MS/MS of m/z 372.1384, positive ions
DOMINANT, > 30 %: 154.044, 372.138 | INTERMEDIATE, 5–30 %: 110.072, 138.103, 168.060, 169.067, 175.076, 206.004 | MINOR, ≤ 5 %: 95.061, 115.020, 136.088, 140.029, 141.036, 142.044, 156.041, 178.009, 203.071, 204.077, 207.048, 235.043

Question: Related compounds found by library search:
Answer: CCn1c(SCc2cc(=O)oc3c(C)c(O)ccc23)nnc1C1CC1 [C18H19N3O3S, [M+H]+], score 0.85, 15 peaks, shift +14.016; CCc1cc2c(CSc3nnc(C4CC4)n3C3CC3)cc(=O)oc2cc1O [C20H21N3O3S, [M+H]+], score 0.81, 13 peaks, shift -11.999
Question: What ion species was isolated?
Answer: [M+H]+
Question: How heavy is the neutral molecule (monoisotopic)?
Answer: 371.1304
Question: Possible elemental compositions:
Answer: C27H17NO (+0.3 ppm), C19H21N3O3S (+2.1 ppm), C17H26NO4PS (-2.4 ppm), C17H18FN7S (-4.6 ppm); 95 CHNOPSFCl formulas within 10 ppm
Question: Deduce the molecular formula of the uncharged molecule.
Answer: C19H21N3O3S
Question: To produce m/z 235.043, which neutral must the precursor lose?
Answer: C7H11N3
Question: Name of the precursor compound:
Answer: 4-{[(5-cyclopropyl-4-ethyl-4H-1,2,4-triazol-3-yl)sulfanyl]methyl}-6-ethyl-7-hydroxy-2H-chromen-2-one
Question: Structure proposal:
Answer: CCc1cc2c(CSc3nnc(C4CC4)n3CC)cc(=O)oc2cc1O
Question: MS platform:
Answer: Bruker timsTOF Pro 2
Question: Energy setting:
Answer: 20/40/60 eV combined
Question: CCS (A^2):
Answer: 183.1
